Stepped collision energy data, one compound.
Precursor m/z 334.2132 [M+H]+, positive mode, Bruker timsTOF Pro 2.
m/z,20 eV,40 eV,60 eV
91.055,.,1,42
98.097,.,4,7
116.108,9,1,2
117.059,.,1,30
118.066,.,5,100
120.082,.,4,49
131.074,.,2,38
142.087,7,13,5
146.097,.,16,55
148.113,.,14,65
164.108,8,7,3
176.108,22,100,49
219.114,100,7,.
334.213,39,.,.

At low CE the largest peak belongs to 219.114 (C12H15N2O2+); by high CE, 118.066 (C8H8N+) is largest.
fragments: 219.114 C12H15N2O2+, 176.108 C11H14NO+, 148.113 C10H14N+, 146.097 C10H12N+, 142.087 C7H12NO2+, 131.074 C9H9N+, 120.082 C8H10N+, 118.066 C8H8N+
formula: C18H27N3O3
smiles: O=C(NCc1ccccc1N1CCOCC1)N1CCCC(CO)C1
